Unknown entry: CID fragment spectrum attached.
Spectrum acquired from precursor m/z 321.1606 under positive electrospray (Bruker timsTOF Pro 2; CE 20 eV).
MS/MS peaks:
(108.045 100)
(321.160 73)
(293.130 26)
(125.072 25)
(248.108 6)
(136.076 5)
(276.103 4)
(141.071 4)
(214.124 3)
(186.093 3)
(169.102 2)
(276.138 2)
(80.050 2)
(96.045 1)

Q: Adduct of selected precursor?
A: [M+H]+
Q: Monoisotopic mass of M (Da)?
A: 320.1525
Q: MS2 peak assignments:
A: 293.130 C18H17N2O2+; 276.103 C18H14NO2+; 141.071 C11H9+; 136.076 C8H10NO+; 125.072 C6H9N2O+; 108.045 C6H6NO+
Q: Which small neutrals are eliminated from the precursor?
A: C2H4 (ethylene) to 293.130
Q: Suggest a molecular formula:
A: C20H20N2O2
Q: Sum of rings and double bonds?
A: 12
Q: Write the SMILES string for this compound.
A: CCOc1ncccc1CNC(=O)Cc1cccc2ccccc12
Q: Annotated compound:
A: N-[(2-ethoxypyridin-3-yl)methyl]-2-(naphthalen-1-yl)acetamide
